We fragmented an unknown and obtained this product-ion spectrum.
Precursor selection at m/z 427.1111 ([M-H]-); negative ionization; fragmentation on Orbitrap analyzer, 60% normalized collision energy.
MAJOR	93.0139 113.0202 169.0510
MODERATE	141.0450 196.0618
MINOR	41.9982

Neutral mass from [M-H]-: 427.1111 + 1.0073 = 428.1184 Da.
formula_candidates=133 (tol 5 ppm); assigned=C23H14F2N6O; error=-3.1 ppm; rdbe=19
Product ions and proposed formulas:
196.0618 C10H6N5-, loss of C13H7F2NO
113.0202 C6H3F2-, loss of C17H10N6O
93.0139 C6H2F-, loss of C17H11FN6O
Cleavage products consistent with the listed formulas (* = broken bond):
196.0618 *c1ccc2nnc(-c3ccncc3)n2n1
113.0202 *c1c(F)cccc1F
Best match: O=C(Nc1cccc(-c2ccc3nnc(-c4ccncc4)n3n2)c1)c1c(F)cccc1F [C23H14F2N6O]
